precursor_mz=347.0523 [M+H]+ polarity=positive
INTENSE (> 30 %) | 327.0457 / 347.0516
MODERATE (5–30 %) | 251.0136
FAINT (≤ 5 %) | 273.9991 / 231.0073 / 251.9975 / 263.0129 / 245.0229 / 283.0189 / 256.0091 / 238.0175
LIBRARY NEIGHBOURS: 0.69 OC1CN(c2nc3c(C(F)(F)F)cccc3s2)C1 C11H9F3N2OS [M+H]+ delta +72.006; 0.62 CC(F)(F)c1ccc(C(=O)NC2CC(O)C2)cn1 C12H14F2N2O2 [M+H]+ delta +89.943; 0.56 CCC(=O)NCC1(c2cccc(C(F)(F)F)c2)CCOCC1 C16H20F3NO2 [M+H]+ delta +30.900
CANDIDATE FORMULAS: C13H10ClF3N4O2 (+1.7 ppm), C7H14F4N2O7S (-2.2 ppm), C11H15ClF3N2O3P (-3.1 ppm); 132 CHNOPSFCl formulas within 10 ppm
FORMULA: C13H10ClF3N4O2
SMILES: O=C(c1cnn(-c2ncccc2Cl)c1C(F)(F)F)N1CC(O)C1
INSTRUMENT: Bruker timsTOF Pro 2
COLLISION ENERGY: 20 eV
CCS: 168.9
